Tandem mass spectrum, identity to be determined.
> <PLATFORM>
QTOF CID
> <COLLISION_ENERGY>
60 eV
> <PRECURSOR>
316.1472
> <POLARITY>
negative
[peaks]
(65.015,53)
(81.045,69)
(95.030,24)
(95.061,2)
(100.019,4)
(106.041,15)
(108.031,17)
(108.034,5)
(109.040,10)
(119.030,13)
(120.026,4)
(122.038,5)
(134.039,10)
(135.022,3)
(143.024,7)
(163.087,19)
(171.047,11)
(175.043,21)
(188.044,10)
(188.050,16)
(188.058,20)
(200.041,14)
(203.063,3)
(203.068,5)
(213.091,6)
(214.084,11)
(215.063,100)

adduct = [M-H]-
neutral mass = 317.1540
fragments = 215.063 C12H8FN2O-, 95.030 C6H4F-, 81.045 C4H5N2-
formula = C17H20FN3O2
smiles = Cc1cc(C(=O)N(Cc2ccc(F)cc2)C2CCOCC2)[nH]n1
